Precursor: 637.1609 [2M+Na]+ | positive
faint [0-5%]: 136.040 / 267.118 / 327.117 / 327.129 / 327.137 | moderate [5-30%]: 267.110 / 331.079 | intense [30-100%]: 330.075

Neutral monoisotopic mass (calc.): 307.0856. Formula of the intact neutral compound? C15H14FNO5. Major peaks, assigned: 330.075 C15H14FNNaO5+. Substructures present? carboxylic acid, amide, benzene ring, furan, aryl fluoride. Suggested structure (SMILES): O=C(O)CCNC(=O)c1ccc(COc2ccc(F)cc2)o1. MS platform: Bruker timsTOF Pro 2. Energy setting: stepped 20/40/60 eV. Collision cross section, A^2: 235.3.
